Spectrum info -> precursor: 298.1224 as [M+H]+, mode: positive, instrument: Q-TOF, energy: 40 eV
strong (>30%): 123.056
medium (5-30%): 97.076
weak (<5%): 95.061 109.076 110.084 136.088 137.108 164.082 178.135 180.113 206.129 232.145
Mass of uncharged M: 297.1147
What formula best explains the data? C13H19N3O3S
Main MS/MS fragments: 123.056 C6H7N2O+; 97.076 C5H9N2+
Elucidated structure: C=CCN(C(=O)c1cc(C)nn1C)C1CCS(=O)(=O)C1
